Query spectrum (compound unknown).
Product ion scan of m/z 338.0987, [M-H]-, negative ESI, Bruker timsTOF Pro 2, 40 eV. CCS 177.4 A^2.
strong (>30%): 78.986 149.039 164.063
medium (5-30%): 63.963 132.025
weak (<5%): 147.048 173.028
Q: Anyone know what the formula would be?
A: C15H18FN3O3S
Q: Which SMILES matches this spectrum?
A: c1cc2c(cc1F)nc(NC(=O)CC1(CS(C)(=O)=O)CC1)n2C
Q: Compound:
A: N-(5-fluoro-1-methyl-1H-1,3-benzodiazol-2-yl)-2-[1-(methanesulfonylmethyl)cyclopropyl]acetamide
